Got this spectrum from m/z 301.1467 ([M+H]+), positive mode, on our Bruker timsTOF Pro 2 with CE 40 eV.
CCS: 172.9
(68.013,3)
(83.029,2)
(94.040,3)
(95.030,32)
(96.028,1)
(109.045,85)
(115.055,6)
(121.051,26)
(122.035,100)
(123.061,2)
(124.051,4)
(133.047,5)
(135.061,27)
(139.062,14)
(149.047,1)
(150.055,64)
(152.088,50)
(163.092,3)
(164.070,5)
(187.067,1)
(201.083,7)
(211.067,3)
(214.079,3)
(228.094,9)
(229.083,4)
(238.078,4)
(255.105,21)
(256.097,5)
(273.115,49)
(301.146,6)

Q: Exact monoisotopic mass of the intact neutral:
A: 300.1386
Q: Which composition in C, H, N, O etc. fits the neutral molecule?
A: C16H17FN4O
Q: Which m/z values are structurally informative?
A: 109.045 = fluorobenzyl
Q: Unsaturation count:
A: 10
Q: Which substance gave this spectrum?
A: 4-amino-N-{[1-(4-fluorophenyl)cyclobutyl]methyl}pyrimidine-5-carboxamide
Q: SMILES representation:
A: Nc1ncncc1C(=O)NCC1(c2ccc(F)cc2)CCC1
